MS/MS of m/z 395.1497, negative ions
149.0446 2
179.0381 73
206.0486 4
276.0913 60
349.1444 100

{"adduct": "[M+HCOO]-", "formula": "C17H23ClN4O2", "fragments": "349.1444 C17H22ClN4O2-; 276.0913 C14H15ClN3O-; 206.0486 C10H9ClN3-; 179.0381 C9H8ClN2-", "smiles": "CNC(=O)CC1(O)CCCN(Cc2nc3ccc(Cl)cc3n2C)C1", "instrument": "Bruker timsTOF Pro 2", "collision_energy": "20/40/60 eV combined", "ccs": "193.1"}
